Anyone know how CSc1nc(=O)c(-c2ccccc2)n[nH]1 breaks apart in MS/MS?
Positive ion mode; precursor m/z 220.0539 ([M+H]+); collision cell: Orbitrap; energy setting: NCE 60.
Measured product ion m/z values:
• 104.0493/1000
• 95.0490/305
• 74.0057/202
• 177.0359/144
• 118.0525/110
• 43.0290/99
• 62.0057/97
• 46.9949/88
• 119.0604/63
• 89.0166/57
• 105.0446/56
• 77.0384/55
• 73.9931/52
• 92.0493/29
• 44.9792/27
• 103.0416/25
